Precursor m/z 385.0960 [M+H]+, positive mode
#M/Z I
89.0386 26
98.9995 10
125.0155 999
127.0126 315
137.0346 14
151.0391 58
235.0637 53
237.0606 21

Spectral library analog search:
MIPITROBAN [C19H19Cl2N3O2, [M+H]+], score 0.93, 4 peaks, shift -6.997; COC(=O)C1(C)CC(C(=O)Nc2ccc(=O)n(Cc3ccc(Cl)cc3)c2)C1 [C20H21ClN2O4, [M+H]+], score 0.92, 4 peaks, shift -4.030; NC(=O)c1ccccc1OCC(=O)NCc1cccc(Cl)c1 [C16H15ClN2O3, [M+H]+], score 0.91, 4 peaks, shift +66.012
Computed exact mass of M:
384.0877
Provide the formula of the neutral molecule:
C20H17ClN2O4
Connectivity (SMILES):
COc1ccc(C(=O)Nc2ccc(=O)n(Cc3ccccc3Cl)c2)c(O)c1
Instrument:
Bruker timsTOF Pro 2
Which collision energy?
40 eV
CCS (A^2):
192.0
